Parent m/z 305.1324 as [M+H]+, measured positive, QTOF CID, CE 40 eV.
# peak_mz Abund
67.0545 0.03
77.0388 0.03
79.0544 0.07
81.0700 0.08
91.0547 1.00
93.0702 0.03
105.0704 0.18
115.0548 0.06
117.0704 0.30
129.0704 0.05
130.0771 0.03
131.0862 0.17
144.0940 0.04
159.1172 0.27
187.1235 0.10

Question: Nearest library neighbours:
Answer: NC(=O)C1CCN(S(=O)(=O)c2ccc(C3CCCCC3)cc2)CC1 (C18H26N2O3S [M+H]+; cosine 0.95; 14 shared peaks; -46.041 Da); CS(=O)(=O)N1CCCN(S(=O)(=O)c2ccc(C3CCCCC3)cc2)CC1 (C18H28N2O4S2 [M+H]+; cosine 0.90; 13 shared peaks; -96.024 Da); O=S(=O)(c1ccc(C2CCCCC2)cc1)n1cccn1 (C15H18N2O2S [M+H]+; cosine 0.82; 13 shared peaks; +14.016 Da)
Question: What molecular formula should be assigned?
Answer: C16H20N2O2S
Question: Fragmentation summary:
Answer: 159.1172 C12H15+; 117.0704 C9H9+; 91.0547 C7H7+
Question: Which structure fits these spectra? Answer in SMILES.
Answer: Cc1ccn(S(=O)(=O)c2ccc(C3CCCCC3)cc2)n1
